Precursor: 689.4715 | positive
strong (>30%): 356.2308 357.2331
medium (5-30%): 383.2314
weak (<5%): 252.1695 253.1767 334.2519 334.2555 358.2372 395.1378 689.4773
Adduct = [2M+Na]+
Formula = C19H31N3O2
Fragments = 356.2308 C19H31N3NaO2+
Smiles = CCC(OC1CCCCC1)C(=O)N1CCC(Cc2cnn(C)c2)C1
Instrument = Bruker timsTOF Pro 2
Collision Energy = stepped 20/40/60 eV
Ccs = 268.0
